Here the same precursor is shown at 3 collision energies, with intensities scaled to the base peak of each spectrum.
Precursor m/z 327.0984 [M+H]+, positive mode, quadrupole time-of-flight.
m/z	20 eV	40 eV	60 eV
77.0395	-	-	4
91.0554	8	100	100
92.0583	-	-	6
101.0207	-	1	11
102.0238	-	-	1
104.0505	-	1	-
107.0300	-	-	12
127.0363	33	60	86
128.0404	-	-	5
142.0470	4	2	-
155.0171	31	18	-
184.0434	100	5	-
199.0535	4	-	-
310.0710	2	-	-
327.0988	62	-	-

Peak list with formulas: 184.0434 C8H10NO2S+; 155.0171 C7H7O2S+; 127.0363 C7H5F2+
Elemental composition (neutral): C15H16F2N2O2S
2D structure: c1(CNCc2cc(F)ccc2F)cccc(S(=O)(=O)NC)c1
